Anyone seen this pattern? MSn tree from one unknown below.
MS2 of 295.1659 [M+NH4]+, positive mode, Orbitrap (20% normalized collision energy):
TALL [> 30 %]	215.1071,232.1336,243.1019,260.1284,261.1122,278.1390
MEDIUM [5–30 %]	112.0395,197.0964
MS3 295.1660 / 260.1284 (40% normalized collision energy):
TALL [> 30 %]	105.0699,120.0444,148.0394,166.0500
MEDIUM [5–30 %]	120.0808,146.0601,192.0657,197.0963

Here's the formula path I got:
C15H23N2O4+, minus H5NO gives C15H18NO3+
Formula	C15H19NO4
Smiles	CC(=CC(=O)CC12C(=O)OC3(C)CCC1CC32)C(N)=O
Name	Pinthunamide
